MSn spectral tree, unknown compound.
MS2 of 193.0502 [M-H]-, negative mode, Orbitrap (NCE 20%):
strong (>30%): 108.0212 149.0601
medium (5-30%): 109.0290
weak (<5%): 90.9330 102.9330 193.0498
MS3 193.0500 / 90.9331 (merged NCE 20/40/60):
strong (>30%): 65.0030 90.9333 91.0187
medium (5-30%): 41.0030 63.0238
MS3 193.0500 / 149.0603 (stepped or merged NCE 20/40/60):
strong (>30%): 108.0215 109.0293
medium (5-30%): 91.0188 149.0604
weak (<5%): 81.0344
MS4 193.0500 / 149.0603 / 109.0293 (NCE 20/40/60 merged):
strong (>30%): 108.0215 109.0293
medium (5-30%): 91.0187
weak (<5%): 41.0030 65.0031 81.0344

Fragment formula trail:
C10H9O4-, minus CO2 gives C9H9O2-, minus C3H4 gives C6H5O2-
State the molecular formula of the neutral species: C10H10O4
Give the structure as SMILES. CC1Oc2ccccc2OC1C(=O)O
